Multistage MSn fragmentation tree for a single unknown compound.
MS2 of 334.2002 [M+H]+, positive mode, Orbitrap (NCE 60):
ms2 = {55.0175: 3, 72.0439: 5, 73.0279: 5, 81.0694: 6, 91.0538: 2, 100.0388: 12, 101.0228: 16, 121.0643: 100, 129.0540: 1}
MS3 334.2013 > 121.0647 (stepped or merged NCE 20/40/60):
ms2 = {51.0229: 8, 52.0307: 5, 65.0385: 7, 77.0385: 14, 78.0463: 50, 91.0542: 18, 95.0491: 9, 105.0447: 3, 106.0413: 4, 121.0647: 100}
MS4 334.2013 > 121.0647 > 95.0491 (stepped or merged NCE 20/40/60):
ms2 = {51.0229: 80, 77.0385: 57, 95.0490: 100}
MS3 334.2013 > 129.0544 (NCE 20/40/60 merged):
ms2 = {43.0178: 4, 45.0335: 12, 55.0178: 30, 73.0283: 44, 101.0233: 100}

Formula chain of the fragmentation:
C19H28NO4+ -(C11H19NO3)-> C8H9O+ -(C2H2)-> C6H7O+
C19H28NO4+ -(C13H19NO)-> C6H9O3+
{"formula": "C19H27NO4", "smiles": "CCOC(=O)CCC(=O)NCC1(c2ccc(OC)cc2)CCCC1"}
